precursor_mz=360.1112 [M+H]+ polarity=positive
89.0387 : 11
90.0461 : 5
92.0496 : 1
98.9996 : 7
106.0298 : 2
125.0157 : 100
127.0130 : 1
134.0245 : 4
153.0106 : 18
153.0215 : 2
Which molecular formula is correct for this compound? C18H18ClN3O3. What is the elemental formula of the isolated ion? C18H19ClN3O3+. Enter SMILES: CNC(=O)c1ncoc1C1C2CC1N(C(=O)c1cc(Cl)ccc1C)C2. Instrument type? Bruker timsTOF Pro 2. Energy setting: 60 eV. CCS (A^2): 175.2.
